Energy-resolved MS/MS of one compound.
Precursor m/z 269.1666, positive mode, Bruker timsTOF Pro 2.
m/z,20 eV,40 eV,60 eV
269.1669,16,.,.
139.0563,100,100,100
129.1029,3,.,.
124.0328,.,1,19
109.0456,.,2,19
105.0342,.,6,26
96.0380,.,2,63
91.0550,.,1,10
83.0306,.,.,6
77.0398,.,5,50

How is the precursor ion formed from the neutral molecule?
[M+H]+
Dominant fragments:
139.0563 C8H8FO+; 124.0328 C7H5FO+; 109.0456 C7H6F+; 96.0380 C6H5F+
Neutral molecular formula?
C14H21FN2O2
Give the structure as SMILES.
COc1ccc(CN2CCN(CCO)CC2)cc1F
